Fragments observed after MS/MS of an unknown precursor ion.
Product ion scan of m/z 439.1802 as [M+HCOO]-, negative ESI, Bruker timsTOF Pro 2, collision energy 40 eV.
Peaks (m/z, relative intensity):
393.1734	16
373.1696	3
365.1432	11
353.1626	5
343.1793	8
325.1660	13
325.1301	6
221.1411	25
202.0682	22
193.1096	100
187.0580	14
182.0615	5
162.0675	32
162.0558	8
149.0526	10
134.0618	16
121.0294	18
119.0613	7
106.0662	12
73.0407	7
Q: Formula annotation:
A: C19H24F2N4O3
Q: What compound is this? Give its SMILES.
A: c12cn[nH]c1CCC(NC(=O)N(C)Cc1ccc(OC(F)F)c(OCC)c1)C2
